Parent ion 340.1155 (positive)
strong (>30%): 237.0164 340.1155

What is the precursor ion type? [M+H]+. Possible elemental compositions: C10H16F3N7OS (-2.0 ppm), C15H21N3O2S2 (+2.1 ppm), C15H18FN3O3S (+8.6 ppm), C14H20F3NO3S (-10.0 ppm); 71 CHNOPSFCl formulas within 10 ppm. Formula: C15H21N3O2S2. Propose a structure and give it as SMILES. CCC(CCO)NC(=O)c1cc2sc(N3CCCC3)nc2s1. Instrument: Bruker timsTOF Pro 2. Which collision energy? 20 eV. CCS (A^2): 184.2.
